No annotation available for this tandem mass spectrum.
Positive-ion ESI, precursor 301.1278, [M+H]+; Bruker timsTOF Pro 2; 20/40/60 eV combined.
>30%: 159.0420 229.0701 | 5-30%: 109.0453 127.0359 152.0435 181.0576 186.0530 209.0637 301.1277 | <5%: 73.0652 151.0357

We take [M+H]+, so the intact neutral weighs 301.1278 - 1.0073 = 300.1205 Da.
Even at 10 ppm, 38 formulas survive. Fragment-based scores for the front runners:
C8H21FN6OS2 +1.0 ppm, 95%
C8H21N4O6P +2.2 ppm, 95%
C13H15F3N4O +2.4 ppm, 100%
C11H12N10O +3.2 ppm, 95%
The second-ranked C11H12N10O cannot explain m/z 109.0453, whereas C13H15F3N4O assigns it as C7H6F+.
The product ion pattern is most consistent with C13H15F3N4O (mass error +2.4 ppm, RDBE 7).
Here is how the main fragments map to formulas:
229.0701 C9H8F3N4+, loss of C4H8O
209.0637 C9H7F2N4+, loss of C4H9FO
159.0420 C8H6F3+, loss of C5H10N4O
127.0359 C7H5F2+, loss of C6H11FN4O
109.0453 C7H6F+, loss of C6H10F2N4O
Structural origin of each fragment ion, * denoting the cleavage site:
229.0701 *n1nnc(Cc2ccc(C(F)(F)F)cc2)n1
159.0420 *Cc1ccc(C(F)(F)F)cc1
Identification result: (2S)-1-(5-{[4-(trifluoromethyl)phenyl]methyl}-2H-1,2,3,4-tetrazol-2-yl)butan-2-ol (C13H15F3N4O) with SMILES CCC(O)Cn1nnc(Cc2ccc(C(F)(F)F)cc2)n1.
